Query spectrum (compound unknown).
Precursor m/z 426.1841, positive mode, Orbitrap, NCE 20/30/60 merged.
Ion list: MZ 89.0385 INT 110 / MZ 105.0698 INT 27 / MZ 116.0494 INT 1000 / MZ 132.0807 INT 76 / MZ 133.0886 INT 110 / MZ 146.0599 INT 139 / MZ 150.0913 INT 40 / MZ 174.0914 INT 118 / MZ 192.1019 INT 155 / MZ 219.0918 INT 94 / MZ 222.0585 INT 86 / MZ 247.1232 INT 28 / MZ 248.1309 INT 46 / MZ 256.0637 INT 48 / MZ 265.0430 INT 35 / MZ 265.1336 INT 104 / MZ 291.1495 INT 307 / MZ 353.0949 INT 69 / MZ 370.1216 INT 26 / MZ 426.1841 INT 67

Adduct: [M+H]+
Precursor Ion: C23H28N3O3S+
Formula: C23H27N3O3S
Groups: amide; nitrile; sulfonamide; benzene ring
Smiles: CC(=O)N1CCCc2ccc(S(=O)(=O)N(Cc3ccc(C#N)cc3)CC(C)C)cc21
